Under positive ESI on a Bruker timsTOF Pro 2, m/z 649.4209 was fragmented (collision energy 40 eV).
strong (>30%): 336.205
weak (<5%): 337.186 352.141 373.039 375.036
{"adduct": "[2M+Na]+", "formula": "C19H27N3O", "fragments": "336.205 C19H27N3NaO+"}
